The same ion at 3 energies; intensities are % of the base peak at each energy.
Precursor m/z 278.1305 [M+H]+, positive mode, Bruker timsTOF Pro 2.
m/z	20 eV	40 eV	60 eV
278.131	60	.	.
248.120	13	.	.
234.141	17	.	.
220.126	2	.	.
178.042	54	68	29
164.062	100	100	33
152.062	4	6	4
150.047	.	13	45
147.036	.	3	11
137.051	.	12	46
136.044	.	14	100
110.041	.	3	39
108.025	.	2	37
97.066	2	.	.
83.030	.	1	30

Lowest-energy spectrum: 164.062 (C8H7FN3+) on top. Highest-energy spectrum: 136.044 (C7H5FN2+) on top.
Question: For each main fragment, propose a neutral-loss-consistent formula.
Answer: 248.120 C13H15FN3O+; 234.141 C13H17FN3+; 178.042 C8H5FN3O+; 164.062 C8H7FN3+; 150.047 C7H5FN3+; 137.051 C7H6FN2+; 136.044 C7H5FN2+
Question: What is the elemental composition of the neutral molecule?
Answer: C14H16FN3O2
Question: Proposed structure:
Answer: CC(C)C1(C(=O)Nc2nc3ccc(F)cc3[nH]2)COC1
